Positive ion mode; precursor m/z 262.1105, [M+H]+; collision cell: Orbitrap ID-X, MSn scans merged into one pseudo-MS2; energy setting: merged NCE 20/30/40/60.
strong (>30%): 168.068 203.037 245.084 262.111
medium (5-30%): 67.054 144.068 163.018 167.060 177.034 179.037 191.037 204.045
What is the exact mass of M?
261.1033
Write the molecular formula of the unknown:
C14H16ClN3
What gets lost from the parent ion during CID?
H3N (ammonia) to 245.084
What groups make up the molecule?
primary amine, benzene ring, pyridine, aryl chloride
Proposed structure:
NC(CNc1ccnc2cc(Cl)ccc12)C1CC1
